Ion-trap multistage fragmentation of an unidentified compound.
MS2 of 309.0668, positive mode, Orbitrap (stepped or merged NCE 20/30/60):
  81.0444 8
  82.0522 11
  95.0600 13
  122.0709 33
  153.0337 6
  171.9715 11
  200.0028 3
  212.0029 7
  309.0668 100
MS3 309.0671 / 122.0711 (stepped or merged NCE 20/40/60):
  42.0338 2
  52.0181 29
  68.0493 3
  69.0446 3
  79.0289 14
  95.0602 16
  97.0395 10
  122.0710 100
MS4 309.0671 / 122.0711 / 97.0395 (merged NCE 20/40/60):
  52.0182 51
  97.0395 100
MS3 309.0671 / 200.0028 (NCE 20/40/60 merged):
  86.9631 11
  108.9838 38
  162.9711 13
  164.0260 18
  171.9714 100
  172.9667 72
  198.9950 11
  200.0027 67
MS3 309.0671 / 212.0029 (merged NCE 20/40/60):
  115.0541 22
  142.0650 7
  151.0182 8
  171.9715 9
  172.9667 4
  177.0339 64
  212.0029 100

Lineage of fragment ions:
C14H15Cl2N4+, minus C8H7Cl2N gives C6H8N3+
C14H15Cl2N4+, minus C5H7N3 gives C9H8Cl2N+
C14H15Cl2N4+, minus C4H7N3 gives C10H8Cl2N+
- Fragmented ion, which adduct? [M+H]+
- Top-ranked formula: C14H14Cl2N4
- Propose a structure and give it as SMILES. Clc1ccc(N2CCN(c3cnccn3)CC2)cc1Cl
